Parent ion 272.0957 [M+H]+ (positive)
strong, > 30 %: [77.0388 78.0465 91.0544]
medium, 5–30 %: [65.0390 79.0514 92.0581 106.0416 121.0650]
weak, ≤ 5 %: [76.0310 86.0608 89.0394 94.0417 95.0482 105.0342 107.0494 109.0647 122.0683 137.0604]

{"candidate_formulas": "C12H15ClFN3O (-1.3 ppm), C12H17NO4S (+2.2 ppm), C14H19Cl2N (-3.8 ppm), C7H18ClN5O2S (+5.3 ppm), C9H15F2NO6 (+6.2 ppm); 22 CHNOPSFCl formulas within 10 ppm", "formula": "C12H17NO4S", "precursor_ion": "C12H18NO4S+", "smiles": "O=S(=O)(c1ccc(OC)cc1C)N1CCOCC1", "instrument": "Bruker timsTOF Pro 2", "collision_energy": "60 eV", "ccs": "155.1"}
